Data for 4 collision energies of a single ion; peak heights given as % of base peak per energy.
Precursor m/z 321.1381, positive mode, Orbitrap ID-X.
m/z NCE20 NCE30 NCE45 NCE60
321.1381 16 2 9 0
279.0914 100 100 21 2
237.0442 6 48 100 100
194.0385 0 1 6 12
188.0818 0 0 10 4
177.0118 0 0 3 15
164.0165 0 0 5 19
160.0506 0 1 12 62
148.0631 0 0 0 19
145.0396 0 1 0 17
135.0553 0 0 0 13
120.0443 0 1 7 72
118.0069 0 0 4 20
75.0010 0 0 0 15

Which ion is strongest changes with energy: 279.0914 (C12H15N4O2S+) at the low end, 237.0442 (C9H9N4O2S+) at the high end.
Precursor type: [M+H]+
Assign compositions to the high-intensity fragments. 279.0914 C12H15N4O2S+, 237.0442 C9H9N4O2S+
Based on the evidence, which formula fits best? C15H20N4O2S
Identify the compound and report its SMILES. c1cccc(Nc2nc(=O)[nH]nc2SCCC)c1OC(C)C
